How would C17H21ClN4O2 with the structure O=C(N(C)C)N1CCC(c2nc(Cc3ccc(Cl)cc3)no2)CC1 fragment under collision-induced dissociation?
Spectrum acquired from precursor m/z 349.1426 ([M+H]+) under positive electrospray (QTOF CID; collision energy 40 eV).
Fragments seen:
67.0544; 0.052 [C5H7+] | 72.0446; 0.258 [C3H6NO+] | 82.0658; 0.023 [C5H8N+] | 84.0805; 0.031 [C5H10N+] | 110.0603; 0.080 [C6H8NO+] | 112.0758; 0.033 [C6H10NO+] | 125.0155; 1.000 [C7H6Cl+] | 132.0685; 0.085 [C8H8N2+] | 138.0550; 0.028 | 158.0483; 0.069 | 167.0375; 0.098 [C8H8ClN2+] | 193.0166; 0.063 [C9H6ClN2O+] | 304.0850; 0.028 [C15H15ClN3O2+].
